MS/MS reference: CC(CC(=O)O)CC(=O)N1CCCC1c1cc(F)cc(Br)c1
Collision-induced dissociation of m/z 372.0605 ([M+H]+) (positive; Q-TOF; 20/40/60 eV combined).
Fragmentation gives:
69.0346	4
100.0764	11
112.0764	7
127.0548	6
128.0681	15
133.0454	11
140.0716	7
146.0534	6
147.0612	47
148.0688	56
186.9562	4
226.9872	18
244.0139	6
326.0557	17
354.0505	100
372.0611	13
CCS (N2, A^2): 176.1
